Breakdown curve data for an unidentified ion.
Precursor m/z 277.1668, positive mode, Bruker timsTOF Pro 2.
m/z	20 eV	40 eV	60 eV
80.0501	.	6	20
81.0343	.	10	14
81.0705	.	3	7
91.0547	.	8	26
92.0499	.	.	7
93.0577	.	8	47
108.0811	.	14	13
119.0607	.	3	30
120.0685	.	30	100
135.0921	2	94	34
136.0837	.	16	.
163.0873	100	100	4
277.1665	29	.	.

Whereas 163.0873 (C9H11N2O+) is the most intense fragment under gentle conditions, 120.0685 (C7H8N2+) prevails under harsh ones.
1. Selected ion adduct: [M+H]+
2. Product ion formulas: 163.0873 C9H11N2O+; 135.0921 C8H11N2+; 120.0685 C7H8N2+; 119.0607 C7H7N2+; 93.0577 C6H7N+; 81.0343 C5H5O+; 80.0501 C5H6N+
3. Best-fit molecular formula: C14H20N4O2
4. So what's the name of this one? 4,6-diethyl-N-[(5-oxopyrrolidin-3-yl)methyl]pyrimidine-5-carboxamide
5. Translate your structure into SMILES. CCc1ncnc(CC)c1C(=O)NCC1CNC(=O)C1
